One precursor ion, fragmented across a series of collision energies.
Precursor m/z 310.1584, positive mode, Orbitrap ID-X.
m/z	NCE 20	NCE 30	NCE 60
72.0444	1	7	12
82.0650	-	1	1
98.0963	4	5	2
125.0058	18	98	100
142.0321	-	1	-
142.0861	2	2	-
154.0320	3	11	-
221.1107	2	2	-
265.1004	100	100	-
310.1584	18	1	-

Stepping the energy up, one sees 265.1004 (C13H17N2O2S+) lose its lead to 125.0058 (C6H5OS+).
adduct: [M+H]+
fragments: 265.1004 C13H17N2O2S+, 154.0320 C7H8NOS+, 125.0058 C6H5OS+, 72.0444 C3H6NO+
formula: C15H23N3O2S
smiles: Cc1csc(C(=O)NCC2CCN(C(=O)N(C)C)CC2)c1
